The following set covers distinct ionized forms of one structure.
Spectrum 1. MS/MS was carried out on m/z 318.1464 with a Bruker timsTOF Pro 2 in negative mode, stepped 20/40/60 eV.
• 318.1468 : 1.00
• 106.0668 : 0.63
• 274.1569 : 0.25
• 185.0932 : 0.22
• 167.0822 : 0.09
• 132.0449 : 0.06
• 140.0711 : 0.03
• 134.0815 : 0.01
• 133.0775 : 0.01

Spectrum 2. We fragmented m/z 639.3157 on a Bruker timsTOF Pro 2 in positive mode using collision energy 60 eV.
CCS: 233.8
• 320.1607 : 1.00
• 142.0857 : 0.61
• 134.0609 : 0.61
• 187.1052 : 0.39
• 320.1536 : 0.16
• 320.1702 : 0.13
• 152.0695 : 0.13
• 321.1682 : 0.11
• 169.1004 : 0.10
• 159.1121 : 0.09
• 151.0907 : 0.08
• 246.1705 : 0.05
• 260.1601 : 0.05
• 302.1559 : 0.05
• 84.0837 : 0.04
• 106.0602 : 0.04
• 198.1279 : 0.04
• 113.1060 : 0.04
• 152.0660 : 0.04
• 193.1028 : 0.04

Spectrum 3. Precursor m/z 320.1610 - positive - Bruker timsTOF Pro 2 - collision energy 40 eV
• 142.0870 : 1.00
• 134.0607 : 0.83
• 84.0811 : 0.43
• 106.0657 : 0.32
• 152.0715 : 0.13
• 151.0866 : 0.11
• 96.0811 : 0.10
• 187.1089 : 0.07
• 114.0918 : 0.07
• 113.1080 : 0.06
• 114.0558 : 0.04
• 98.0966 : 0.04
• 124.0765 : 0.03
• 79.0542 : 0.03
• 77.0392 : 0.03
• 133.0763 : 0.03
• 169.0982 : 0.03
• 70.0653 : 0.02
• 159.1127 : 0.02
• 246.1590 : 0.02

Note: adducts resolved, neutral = 319.1537 from 318.1464 as [M-H]-, 319.1542 from 639.3157 as [2M+H]+, 319.1537 from 320.1610 as [M+H]+.
1. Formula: C16H21N3O4
2. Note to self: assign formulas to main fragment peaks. from the [M+H]+ precursor, 152.0715 C8H10NO2+; 142.0870 C7H12NO2+; 134.0607 C8H8NO+; 106.0657 C7H8N+; 84.0811 C5H10N+
3. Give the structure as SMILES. Cc1ccc(CC(=O)NC2CCCCN(CC(=O)O)C2=O)cn1
